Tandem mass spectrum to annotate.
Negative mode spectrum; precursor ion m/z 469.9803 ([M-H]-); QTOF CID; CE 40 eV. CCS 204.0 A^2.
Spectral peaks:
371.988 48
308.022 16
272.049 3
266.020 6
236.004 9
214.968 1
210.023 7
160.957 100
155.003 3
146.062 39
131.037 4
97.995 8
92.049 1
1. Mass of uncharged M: 470.9881
2. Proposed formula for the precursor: C18H14Cl2N3O4S2-
3. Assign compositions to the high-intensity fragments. 272.049 C15H11ClNO2-; 210.023 C9H8NO3S-; 160.957 C6H3Cl2O-; 146.062 C9H8NO-; 97.995 C3H2N2S-
4. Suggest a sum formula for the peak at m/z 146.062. C9H8NO-
5. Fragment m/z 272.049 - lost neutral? C3H3ClN2O2S2
6. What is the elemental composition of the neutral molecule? C18H15Cl2N3O4S2
7. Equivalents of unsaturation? 12
8. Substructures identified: amide, aniline nitrogen, sulfonamide, benzene ring, thiazole, aryl chloride
9. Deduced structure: N(c1nccs1)S(=O)(=O)c1ccc(NC(=O)C(C)Oc2ccc(Cl)cc2Cl)cc1
